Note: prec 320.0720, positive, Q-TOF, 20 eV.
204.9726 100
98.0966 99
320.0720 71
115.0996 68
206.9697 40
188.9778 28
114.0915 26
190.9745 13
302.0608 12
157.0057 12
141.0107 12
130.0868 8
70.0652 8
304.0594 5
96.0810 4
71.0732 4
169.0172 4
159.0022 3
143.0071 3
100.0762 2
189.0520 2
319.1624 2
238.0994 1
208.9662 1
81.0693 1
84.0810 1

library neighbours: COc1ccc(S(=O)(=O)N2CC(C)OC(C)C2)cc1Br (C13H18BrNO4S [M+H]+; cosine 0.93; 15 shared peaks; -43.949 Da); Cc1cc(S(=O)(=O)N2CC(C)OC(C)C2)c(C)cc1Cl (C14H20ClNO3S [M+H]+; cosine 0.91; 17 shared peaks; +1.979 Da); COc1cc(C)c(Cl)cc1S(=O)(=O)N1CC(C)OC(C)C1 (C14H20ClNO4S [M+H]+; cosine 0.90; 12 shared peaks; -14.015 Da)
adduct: [M+H]+
candidate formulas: C13H18ClNO4S (+0.7 ppm), C8H15F2N3O6S (-0.7 ppm), C11H17N3O4S2 (-4.2 ppm), C10H15FN5O2PS (-6.5 ppm), C17H7F2N5 (-7.0 ppm); 73 CHNOPSFCl formulas within 10 ppm
formula: C13H18ClNO4S
fragments: 204.9726 C7H6ClO3S+; 188.9778 C7H6ClO2S+; 115.0996 C6H13NO+; 114.0915 C6H12NO+; 98.0966 C6H12N+
groups: methoxy, sulfonamide, benzene ring, morpholine, aryl chloride
smiles: COc1cc(S(=O)(=O)N2CC(C)OC(C)C2)ccc1Cl
